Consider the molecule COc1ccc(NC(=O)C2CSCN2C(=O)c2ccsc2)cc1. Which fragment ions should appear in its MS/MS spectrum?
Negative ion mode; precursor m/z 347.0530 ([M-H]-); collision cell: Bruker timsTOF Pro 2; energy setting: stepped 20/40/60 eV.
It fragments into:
abundant (> 30 %)	301.066
less abundant (5–30 %)	177.997 107.038 302.055
low abundance (≤ 5 %)	223.980 301.992
Ion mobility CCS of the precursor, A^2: 189.6
